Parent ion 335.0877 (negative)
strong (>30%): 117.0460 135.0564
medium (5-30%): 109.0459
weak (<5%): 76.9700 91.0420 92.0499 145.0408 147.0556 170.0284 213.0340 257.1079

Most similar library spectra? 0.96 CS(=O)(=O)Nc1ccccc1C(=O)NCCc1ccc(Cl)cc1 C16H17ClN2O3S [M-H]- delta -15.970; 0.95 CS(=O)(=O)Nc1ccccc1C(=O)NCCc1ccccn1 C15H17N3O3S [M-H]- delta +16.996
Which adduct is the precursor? [M-H]-
Determine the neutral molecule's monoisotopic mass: 336.0944
Composition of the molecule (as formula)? C16H17FN2O3S
Determine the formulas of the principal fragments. 145.0408 C8H5N2O-; 135.0564 C7H7N2O-; 117.0460 C7H5N2-; 109.0459 C7H6F-
2D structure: CS(=O)(=O)Nc1ccccc1C(=O)NCCc1cccc(F)c1
Instrument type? Bruker timsTOF Pro 2
Collision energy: 40 eV
Collision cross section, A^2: 176.1
